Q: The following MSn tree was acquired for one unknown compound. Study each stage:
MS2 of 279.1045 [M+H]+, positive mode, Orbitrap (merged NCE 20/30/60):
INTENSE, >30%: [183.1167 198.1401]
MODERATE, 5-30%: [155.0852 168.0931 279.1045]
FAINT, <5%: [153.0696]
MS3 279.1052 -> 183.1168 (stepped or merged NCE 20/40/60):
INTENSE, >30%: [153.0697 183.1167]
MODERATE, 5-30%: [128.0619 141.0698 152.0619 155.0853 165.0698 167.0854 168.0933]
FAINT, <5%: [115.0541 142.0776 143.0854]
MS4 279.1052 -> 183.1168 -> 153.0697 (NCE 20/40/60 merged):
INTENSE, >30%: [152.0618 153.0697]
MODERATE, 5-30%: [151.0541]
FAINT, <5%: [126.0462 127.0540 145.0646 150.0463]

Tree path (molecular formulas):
C15H19O3S+ -(CH4O3S)-> C14H15+ -(C2H6)-> C12H9+
1. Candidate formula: C15H18O3S
2. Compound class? Sesquiterpenoids
3. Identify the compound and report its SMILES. Cc1cc(S(=O)(=O)O)c2c(C)ccc(C(C)C)cc1-2
4. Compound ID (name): Gualenic acid
